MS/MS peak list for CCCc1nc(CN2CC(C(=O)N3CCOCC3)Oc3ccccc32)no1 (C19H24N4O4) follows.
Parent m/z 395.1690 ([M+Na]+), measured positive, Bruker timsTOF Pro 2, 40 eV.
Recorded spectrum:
- +++ (above 30% of base peak): 148.0763 [C9H10NO+]; 261.1233 [C14H17N2O3+]
- ++ (5-30%): 174.0552 [C10H8NO2+]; 122.0602 [C7H8NO+]; 86.0602 [C4H8NO+]; 100.0760 [C5H10NO+]; 120.0446 [C7H6NO+]
- + (below 5%): 140.0713 [C7H10NO2+]; 146.0611 [C9H8NO+]; 88.0767 [C4H10NO+]; 107.0490 [C7H7O+]; 142.0866 [C7H12NO2+]; 114.0564 [C5H8NO2+]
